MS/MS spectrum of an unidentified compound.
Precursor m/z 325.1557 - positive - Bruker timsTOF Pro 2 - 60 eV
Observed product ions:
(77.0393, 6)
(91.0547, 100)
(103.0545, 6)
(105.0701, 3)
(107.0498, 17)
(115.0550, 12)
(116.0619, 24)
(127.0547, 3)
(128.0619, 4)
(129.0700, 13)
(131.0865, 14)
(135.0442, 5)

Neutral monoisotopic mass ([M+H]+): 325.1557 - 1.0073 = 324.1484 Da
Accurate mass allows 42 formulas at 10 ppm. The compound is C19H20N2O3 (+3.2 ppm, 11 rings plus double bonds).
Sub-formulas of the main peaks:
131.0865 C10H11+, loss of C9H10N2O3
129.0700 C10H9+, loss of C9H12N2O3
116.0619 C9H8+, loss of C10H13N2O3
107.0498 C7H7O+, loss of C12H14N2O2
91.0547 C7H7+, loss of C12H14N2O3; benzyl/tropylium
Pretty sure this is O=C(NCc1ccc(C(=O)O)cc1)NCC1CC1c1ccccc1 - formula checks out as C19H20N2O3.
